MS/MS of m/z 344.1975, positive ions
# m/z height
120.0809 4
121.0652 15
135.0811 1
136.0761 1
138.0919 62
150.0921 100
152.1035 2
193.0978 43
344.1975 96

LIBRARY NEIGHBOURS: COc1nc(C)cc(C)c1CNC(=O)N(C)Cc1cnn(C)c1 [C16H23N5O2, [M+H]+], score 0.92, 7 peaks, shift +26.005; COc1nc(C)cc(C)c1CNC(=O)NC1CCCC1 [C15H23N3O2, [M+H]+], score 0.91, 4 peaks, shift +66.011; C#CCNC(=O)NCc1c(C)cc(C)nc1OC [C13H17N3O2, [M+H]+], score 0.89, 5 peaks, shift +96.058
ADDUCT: [M+H]+
CANDIDATE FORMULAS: C19H25N3O3 (+1.8 ppm), C14H31FNO5P (-6.3 ppm), C12H22FN9O2 (+6.3 ppm); 40 CHNOPSFCl formulas within 10 ppm
FORMULA: C19H25N3O3
FRAGMENTS: 193.0978 C10H13N2O2+, 150.0921 C9H12NO+, 138.0919 C8H12NO+
GROUPS: methoxy, urea, benzene ring, pyridine
SMILES: COc1ccc(CN(C)C(=O)NCc2c(C)cc(C)nc2OC)cc1
INSTRUMENT: Bruker timsTOF Pro 2
COLLISION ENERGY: 20 eV
CCS: 180.0
